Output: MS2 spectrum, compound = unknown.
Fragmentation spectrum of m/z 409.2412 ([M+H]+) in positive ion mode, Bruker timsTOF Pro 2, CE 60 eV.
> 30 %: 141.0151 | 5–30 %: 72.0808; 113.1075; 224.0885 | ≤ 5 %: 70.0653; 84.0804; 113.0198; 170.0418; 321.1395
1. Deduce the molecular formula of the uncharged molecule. C21H30F2N4O2
2. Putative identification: (2-{4-[1-(2,4-difluorobenzoyl)piperidine-4-carbonyl]piperazin-1-yl}ethyl)dimethylamine
3. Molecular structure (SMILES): CN(C)CCN1CCN(C(=O)C2CCN(C(=O)c3ccc(F)cc3F)CC2)CC1
